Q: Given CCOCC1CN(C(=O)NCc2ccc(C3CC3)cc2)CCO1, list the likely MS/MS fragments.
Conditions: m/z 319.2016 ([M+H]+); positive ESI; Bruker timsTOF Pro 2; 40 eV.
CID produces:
BEGIN PEAKS
(131.086 100)
(100.076 29)
(91.055 27)
(146.118 24)
(74.061 17)
(116.062 16)
(129.070 7)
(115.055 6)
END PEAKS
